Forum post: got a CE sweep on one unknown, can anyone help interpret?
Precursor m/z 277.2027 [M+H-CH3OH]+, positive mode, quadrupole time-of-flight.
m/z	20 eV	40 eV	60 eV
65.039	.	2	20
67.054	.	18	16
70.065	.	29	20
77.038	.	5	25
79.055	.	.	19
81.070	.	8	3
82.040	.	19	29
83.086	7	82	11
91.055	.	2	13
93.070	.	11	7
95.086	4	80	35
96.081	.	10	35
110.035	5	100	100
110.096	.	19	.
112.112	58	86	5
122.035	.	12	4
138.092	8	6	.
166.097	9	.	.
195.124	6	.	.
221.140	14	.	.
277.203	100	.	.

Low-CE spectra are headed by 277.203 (C15H25N4O+); high-CE spectra are headed by 110.035 (C4H4N3O+).
fragments	221.140 C11H17N4O+; 122.035 C5H4N3O+; 112.112 C7H14N+; 110.096 C7H12N+; 110.035 C4H4N3O+; 96.081 C6H10N+; 95.086 C7H11+; 93.070 C7H9+
formula	C16H28N4O2
smiles	C1CN(C(=O)Nc2cnn(C(C)(C)C)c2)CCCC1(C)OC
name	N-(1-tert-butyl-1H-pyrazol-4-yl)-4-methoxy-4-methylazepane-1-carboxamide
